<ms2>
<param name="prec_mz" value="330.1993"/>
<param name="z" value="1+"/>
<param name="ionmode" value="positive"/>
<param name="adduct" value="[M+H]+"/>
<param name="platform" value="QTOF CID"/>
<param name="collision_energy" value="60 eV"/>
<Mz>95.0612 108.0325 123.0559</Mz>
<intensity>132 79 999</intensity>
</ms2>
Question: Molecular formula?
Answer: C16H25F2N3O2
Question: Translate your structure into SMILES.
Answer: CCc1c(C(=O)N2CCC(F)(F)C(CO)C2)cnn1CC(C)C
